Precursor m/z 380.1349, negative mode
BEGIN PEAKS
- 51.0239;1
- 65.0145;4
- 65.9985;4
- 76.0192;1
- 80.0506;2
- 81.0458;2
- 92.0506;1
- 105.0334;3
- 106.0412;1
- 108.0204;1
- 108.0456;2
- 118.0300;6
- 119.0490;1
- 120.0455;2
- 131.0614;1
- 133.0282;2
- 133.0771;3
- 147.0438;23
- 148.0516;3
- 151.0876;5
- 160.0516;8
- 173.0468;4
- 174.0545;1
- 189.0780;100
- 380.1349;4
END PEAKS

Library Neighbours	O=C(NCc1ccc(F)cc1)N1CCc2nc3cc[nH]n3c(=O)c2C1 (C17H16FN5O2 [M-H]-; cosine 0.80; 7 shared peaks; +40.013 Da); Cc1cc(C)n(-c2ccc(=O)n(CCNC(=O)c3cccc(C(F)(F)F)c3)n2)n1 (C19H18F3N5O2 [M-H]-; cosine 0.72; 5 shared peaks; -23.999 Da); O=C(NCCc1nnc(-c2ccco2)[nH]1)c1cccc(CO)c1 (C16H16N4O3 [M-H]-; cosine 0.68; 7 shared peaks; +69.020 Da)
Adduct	[M-H]-
Candidate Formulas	C10H25ClFN5O7 (-1.3 ppm), C15H29ClN3O2PS (+4.0 ppm), C19H19N5O4 (-4.0 ppm); 49 CHNOPSFCl formulas within 5 ppm
Formula	C19H19N5O4
Smiles	CCOC(=O)c1ccc(NC(=O)N2CCc3nc4cc[nH]n4c(=O)c3C2)cc1
Instrument	Orbitrap ID-X, MSn scans merged into one pseudo-MS2
Collision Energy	stepped or merged NCE 20/30/40/60
